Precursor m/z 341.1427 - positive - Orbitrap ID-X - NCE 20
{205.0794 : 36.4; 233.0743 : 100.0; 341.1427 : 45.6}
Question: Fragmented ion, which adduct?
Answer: [M+H]+
Question: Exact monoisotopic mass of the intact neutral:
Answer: 340.1358
Question: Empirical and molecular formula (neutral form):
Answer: C18H20N4OS
Question: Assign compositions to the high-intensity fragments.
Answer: 233.0743 C12H13N2OS+; 205.0794 C11H13N2S+
Question: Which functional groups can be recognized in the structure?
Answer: amide; benzene ring; pyridine; thiazole
Question: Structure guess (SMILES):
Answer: Cc1ccc(C)c2sc(N(C)CC(=O)NCc3cccnc3)nc12
